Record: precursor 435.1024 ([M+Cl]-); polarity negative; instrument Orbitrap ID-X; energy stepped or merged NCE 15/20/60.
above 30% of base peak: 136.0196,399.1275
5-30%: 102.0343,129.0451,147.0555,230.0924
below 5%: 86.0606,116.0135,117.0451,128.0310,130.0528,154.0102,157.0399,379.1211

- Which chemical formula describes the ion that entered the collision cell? C20H18ClF2N4O3-
- Assign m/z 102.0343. C7H4N-
- Determine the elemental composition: C20H18F2N4O3
- Hydrogen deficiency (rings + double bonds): 13
- Compound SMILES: O=C(Cn1nc(C(=O)N2CCOCC2)c2ccccc21)Nc1ccc(F)cc1F
- Identity: N-(2,4-DIFLUOROPHENYL)-2-[3-(MORPHOLINE-4-CARBONYL)-1H-INDAZOL-1-YL]ACETAMIDE
